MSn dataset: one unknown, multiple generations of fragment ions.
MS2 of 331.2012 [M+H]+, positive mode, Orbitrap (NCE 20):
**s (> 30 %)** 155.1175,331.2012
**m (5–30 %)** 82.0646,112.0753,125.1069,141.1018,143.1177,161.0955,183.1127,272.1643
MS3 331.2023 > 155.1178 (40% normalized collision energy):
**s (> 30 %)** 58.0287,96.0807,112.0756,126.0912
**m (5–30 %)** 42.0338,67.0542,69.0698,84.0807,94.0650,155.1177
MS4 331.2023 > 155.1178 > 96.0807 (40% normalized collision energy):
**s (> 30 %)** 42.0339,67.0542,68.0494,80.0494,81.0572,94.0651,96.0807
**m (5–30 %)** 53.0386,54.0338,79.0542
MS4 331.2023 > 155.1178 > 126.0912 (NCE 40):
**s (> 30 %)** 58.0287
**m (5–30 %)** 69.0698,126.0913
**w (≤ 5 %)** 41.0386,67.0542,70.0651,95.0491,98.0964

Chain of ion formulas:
C19H27N2O3+ -(C11H12O2)-> C8H15N2O+ -(C2H5NO)-> C6H10N+
C19H27N2O3+ -(C11H12O2)-> C8H15N2O+ -(CH3N)-> C7H12NO+
Q: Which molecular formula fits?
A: C19H26N2O3
Q: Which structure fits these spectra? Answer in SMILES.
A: N(C)C(=O)C1CCN(C(=O)COc2ccc3c(c2)CCCC3)CC1
